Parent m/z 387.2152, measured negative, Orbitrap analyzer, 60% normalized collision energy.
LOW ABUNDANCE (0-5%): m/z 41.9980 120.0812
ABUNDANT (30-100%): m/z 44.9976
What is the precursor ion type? [M+HCOO]-. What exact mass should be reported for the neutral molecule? 342.2168. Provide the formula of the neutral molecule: C18H26N6O. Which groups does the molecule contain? urea, benzene ring, pyrimidine. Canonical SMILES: Cc1cc(N(C)C)nc(NCCNC(=O)Nc2ccc(C)c(C)c2)n1.
